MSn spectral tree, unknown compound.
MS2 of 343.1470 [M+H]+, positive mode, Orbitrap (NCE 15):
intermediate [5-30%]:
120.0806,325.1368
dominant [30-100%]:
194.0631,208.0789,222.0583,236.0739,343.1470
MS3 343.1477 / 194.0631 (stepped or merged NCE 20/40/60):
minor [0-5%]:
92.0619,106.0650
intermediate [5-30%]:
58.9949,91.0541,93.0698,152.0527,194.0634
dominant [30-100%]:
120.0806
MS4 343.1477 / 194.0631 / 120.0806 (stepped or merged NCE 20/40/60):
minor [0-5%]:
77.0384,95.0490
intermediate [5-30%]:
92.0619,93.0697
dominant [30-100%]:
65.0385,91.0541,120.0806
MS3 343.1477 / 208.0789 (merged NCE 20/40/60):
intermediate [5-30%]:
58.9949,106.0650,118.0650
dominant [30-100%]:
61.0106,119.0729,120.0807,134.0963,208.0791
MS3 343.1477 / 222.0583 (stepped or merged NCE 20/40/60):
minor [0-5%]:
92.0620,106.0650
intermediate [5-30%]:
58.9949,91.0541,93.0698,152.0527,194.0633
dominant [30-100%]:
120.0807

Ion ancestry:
C19H23N2O2S+, minus C9H11NO gives C10H12NOS+, minus C2H2OS gives C8H10N+
C19H23N2O2S+, minus C8H9NO gives C11H14NOS+
C19H23N2O2S+, minus C8H11N gives C11H12NO2S+
1. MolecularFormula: C19H22N2O2S
2. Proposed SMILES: CCc1ccccc1NC(=O)CSCC(=O)Nc1ccc(C)cc1
